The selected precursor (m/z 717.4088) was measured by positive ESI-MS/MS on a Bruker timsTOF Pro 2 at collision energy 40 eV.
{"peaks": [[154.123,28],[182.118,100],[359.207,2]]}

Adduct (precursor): [2M+H]+. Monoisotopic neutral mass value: 358.2005. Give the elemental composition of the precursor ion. C38H53N8O6+. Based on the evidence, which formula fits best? C19H26N4O3. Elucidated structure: CC(C)(C)C(=O)N1CCCC1C(=O)Nc1cccc(N2CCNC2=O)c1.
